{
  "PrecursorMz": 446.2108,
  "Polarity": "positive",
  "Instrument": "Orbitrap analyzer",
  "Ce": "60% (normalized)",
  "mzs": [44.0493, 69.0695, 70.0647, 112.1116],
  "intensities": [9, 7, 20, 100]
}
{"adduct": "[M+H]+", "neutral_mass": "445.2035", "precursor_ion": "C23H32N3O4S+", "formula": "C23H31N3O4S", "smiles": "COC(=O)c1sc2nc(C)c3c(c2c1NC(=O)CN1CCC(C)CC1)CC(C)(C)OC3"}
